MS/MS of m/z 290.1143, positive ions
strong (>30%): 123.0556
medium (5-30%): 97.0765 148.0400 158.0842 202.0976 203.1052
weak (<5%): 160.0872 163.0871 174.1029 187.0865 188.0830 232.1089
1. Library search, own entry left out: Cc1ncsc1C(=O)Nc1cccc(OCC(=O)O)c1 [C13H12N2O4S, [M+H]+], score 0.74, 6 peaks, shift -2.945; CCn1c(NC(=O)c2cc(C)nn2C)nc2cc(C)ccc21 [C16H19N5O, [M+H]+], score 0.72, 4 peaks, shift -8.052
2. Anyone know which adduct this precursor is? [M+H]+
3. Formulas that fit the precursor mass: C14H15N3O4 (+2.7 ppm), C11H19ClF3NO2 (+4.8 ppm), C8H16N7O3P (+6.2 ppm); 33 CHNOPSFCl formulas within 10 ppm
4. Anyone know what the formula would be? C14H15N3O4
5. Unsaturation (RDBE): 9
6. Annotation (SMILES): Cc1cc(C(=O)Nc2cccc(OCC(=O)O)c2)n(C)n1
7. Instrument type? Bruker timsTOF Pro 2
8. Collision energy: 40 eV
9. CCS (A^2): 160.0
